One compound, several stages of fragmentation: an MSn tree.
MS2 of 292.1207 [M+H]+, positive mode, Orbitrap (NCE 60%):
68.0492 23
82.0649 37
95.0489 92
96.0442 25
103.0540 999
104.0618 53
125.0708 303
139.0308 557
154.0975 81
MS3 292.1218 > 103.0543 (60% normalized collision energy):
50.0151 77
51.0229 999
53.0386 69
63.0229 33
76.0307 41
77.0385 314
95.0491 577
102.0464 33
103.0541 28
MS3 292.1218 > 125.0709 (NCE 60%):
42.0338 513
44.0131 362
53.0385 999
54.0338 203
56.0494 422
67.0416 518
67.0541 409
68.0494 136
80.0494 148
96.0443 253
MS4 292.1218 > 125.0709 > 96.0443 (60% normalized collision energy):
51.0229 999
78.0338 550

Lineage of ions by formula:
C15H19ClN3O+ -(C7H12ClN3O)-> C8H7+
C15H19ClN3O+ -(C9H10ClN)-> C6H9N2O+ -(CH3N)-> C5H6NO+
formula: C15H18ClN3O
smiles: CC(c1ccc(Cl)cc1)N1CCc2c(n(C)[nH]c2=O)C1
